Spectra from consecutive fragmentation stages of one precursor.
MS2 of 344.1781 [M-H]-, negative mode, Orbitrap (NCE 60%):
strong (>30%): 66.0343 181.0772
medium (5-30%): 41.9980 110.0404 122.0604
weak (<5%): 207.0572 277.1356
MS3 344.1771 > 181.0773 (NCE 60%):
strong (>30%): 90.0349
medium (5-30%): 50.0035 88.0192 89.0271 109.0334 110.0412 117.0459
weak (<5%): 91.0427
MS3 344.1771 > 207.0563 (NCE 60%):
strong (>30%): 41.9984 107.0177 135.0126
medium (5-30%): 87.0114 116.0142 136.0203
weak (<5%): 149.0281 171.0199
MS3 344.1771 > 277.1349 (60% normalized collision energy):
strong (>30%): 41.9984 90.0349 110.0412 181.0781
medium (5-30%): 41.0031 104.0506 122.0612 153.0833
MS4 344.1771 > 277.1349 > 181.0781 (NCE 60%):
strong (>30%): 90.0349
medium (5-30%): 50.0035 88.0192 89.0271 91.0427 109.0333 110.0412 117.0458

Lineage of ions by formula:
C19H23FN3O2- -(C6H16FNO)-> C13H7N2O-
Formula	C19H24FN3O2
Smiles	CC(C)CC(C(=O)Nc1ccc(F)c(C(=O)N(C)C)c1)n1cccc1
